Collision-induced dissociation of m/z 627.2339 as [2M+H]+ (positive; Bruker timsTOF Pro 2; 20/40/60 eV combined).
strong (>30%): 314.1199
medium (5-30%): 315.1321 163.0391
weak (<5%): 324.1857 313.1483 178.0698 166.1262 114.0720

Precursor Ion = C30H35F4N2O8+
Formula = C15H17F2NO4
Rdbe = 7
Smiles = O=C(c1ccc2c(c1)OCCO2)N1CCC(O)(C(F)F)CC1
